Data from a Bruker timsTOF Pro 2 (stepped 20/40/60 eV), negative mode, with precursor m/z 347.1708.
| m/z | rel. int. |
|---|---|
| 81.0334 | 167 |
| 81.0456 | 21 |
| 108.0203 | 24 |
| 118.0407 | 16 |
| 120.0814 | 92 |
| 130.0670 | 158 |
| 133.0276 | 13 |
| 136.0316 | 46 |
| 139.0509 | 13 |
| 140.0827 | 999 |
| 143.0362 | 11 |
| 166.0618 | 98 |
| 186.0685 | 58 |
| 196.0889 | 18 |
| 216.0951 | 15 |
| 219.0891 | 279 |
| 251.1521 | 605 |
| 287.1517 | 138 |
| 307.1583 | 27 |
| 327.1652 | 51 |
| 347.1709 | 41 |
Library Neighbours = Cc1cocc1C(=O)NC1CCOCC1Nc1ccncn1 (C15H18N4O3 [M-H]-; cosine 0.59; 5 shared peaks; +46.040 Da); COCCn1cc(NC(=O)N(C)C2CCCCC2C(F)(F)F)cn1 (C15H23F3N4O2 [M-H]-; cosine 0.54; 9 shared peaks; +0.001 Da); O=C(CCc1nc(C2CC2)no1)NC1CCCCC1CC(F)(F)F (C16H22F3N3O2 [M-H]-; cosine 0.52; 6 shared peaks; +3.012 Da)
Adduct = [M-H]-
Formula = C15H23F3N4O2
Precursor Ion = C15H22F3N4O2-
Neutral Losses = FH (hydrogen fluoride) to 327.1652
Name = 1-cyclopentyl-3-[1-(2-methoxyethyl)-1H-pyrazol-4-yl]-1-(3,3,3-trifluoropropyl)urea
Smiles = COCCn1cc(NC(=O)N(CCC(F)(F)F)C2CCCC2)cn1
